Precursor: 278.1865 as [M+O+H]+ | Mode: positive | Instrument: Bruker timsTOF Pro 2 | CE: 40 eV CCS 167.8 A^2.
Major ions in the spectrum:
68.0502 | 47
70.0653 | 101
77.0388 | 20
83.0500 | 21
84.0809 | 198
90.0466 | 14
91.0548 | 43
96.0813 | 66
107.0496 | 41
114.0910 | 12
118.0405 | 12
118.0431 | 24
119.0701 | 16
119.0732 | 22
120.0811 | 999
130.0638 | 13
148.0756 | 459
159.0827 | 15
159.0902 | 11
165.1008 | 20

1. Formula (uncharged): C15H23N3O
2. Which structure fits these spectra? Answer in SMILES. CNC(=O)c1ccc(CNCC2CCCN2C)cc1
3. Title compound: N-methyl-4-({[(1-methylpyrrolidin-2-yl)methyl]amino}methyl)benzamide
